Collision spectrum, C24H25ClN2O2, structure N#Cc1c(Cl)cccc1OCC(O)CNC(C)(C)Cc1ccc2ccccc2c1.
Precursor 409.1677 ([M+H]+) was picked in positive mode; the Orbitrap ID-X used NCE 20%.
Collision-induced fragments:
{"MZ": [141.0701, 183.1172, 209.0477, 227.0587, 409.1683],
 "rel_int": [38, 428, 26, 1000, 50]}
